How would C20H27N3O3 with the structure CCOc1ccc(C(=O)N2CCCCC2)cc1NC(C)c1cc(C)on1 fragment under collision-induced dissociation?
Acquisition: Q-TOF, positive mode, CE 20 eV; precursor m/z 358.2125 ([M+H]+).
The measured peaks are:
273.1244 ... 100
358.2132 ... 19
275.1761 ... 7
249.1601 ... 5
112.0762 ... 2
248.1523 ... 2
